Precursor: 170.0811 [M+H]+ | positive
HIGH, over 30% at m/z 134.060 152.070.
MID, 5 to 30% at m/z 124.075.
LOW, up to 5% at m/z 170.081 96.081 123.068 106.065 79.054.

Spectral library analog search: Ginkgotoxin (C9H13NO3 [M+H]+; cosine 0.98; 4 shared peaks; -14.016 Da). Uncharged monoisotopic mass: 169.0739. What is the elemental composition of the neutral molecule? C8H11NO3. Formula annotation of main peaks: 152.070 C8H10NO2+; 134.060 C8H8NO+; 124.075 C7H10NO+. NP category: Alkaloids > Nicotinic acid alkaloids > Pyridine alkaloids. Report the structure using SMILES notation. Cc1ncc(CO)c(CO)c1O. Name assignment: pyridoxine. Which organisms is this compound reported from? Homo sapiens, Escherichia coli. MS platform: Orbitrap ID-X. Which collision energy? NCE 30%.
